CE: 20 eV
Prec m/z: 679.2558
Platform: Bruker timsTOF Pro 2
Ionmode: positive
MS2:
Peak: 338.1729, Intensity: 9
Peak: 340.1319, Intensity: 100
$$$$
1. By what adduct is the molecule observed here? [2M+H]+
2. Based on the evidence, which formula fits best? C17H22ClNO4
3. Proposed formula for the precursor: C34H45Cl2N2O8+
4. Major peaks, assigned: 340.1319 C17H23ClNO4+
